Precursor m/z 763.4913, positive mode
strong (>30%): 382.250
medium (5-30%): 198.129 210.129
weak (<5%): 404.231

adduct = [2M+H]+
formula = C23H31N3O2
precursor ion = C46H63N6O4+
fragments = 382.250 C23H32N3O2+, 210.129 C15H16N+, 198.129 C14H16N+
smiles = CCN(c1ccccc1)c1ccc(CNC(=O)N2CC(C)C(C)(CO)C2)cc1
instrument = Bruker timsTOF Pro 2
collision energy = 20 eV
ccs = 278.0
